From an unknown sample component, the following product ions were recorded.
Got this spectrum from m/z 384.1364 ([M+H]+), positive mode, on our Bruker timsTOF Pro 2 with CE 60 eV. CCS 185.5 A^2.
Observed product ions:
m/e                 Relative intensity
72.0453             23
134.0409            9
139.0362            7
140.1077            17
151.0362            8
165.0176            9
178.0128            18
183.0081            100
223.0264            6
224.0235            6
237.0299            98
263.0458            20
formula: C18H20F3N3OS
smiles: C1CC(C(=O)N(C)C)CCN1c1nc(-c2ccccc2C(F)(F)F)cs1
